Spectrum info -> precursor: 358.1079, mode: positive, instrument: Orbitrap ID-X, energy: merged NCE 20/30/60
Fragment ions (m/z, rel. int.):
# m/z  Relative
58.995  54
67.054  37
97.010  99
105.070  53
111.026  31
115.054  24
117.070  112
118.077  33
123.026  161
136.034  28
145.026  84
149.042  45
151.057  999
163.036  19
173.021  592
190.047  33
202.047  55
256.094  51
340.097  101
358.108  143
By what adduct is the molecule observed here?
[M+H]+
Molecular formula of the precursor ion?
C17H19F3NO2S+
So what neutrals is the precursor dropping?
H2O (water) to 340.097
Elemental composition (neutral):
C17H18F3NO2S
rdbe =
8
Detected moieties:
amide; alcohol; benzene ring; thiophene; trifluoromethyl
Name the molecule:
N-[5-hydroxy-3-(thiophen-3-yl)pentyl]-3-(trifluoromethyl)benzamide
SMILES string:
O=C(NCCC(CCO)c1ccsc1)c1cccc(C(F)(F)F)c1
